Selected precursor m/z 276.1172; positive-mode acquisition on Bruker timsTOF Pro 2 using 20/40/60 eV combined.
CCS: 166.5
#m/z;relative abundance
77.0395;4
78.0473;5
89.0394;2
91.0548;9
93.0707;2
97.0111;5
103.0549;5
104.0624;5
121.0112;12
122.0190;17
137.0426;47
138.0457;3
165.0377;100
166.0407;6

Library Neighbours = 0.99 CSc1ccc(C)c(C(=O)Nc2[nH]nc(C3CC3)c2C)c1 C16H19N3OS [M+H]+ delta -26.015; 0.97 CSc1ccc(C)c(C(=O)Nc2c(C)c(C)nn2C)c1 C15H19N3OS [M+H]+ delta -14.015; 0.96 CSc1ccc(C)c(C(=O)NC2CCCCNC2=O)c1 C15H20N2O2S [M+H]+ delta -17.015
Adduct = [M+H]+
Candidate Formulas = C6H19ClFN7S (+1.5 ppm), C14H17N3OS (+2.5 ppm), C11H15F6N (-3.4 ppm), C19H14FN (-4.0 ppm), C8H17ClF3N5 (-9.2 ppm); 26 CHNOPSFCl formulas within 10 ppm
Formula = C14H17N3OS
Precursor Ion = C14H18N3OS+
Fragments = 165.0377 C9H9OS+, 137.0426 C8H9S+, 122.0190 C7H6S+
Diagnostic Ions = 77.0395 = phenyl
Smiles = c1(C)ccc(SC)cc1C(=O)Nc1[nH]nc(C)c1C
